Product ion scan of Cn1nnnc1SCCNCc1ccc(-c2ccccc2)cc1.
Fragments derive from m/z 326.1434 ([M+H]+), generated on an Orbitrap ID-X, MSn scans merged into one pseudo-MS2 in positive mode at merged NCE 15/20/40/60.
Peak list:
[[44.0494, 0.02], [115.0541, 0.04], [128.0619, 0.05], [139.0541, 0.02], [141.0697, 0.02], [152.0618, 0.18], [163.0541, 0.06], [164.0619, 0.05], [165.0698, 0.35], [166.0776, 0.06], [167.0854, 1.00], [326.1431, 0.10]]
